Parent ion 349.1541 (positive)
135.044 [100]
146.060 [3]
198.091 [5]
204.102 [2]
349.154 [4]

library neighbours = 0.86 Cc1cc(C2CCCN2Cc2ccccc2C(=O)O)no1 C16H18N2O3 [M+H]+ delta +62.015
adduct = [M+H]+
neutral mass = 348.1474
candidate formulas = C18H24ClF3O (+0.1 ppm), C9H20F4N8S (+0.1 ppm), C21H20N2O3 (-1.6 ppm), C16H20F4N2O2 (+2.1 ppm), C10H25FN4O6S (-3.0 ppm); 32 CHNOPSFCl formulas within 5 ppm
formula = C21H20N2O3
diagnostic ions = 135.044 = methylenedioxybenzyl or methoxybenzoyl
smiles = COc1ccccc1C(=O)N1CCC(Oc2cccc3cccnc23)C1
instrument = Orbitrap ID-X
collision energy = NCE 45%
